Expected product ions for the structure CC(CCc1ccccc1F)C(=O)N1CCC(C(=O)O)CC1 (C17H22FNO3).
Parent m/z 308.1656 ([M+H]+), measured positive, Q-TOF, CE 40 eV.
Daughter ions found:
high (> 30 %)	109.0454 [C7H6F+]
mid (5–30 %)	112.0764 [C6H10NO+] 130.0869 [C6H12NO2+]
low (≤ 5 %)	84.0813 [C5H10N+] 83.0299
